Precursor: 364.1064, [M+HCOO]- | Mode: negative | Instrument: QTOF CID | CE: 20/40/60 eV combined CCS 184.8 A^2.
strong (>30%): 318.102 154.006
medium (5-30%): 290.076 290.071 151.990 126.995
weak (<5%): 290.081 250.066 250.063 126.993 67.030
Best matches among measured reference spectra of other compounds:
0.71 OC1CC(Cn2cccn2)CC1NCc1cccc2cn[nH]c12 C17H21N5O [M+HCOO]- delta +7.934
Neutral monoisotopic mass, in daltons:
319.1088
What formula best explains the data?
C16H18ClN3O2
Fragment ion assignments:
318.102 C16H17ClN3O2-; 290.071 C14H13ClN3O2-; 154.006 C7H5ClNO-
Proposed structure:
O=C(CCCn1cccn1)NC1CCOc2c(Cl)cccc21
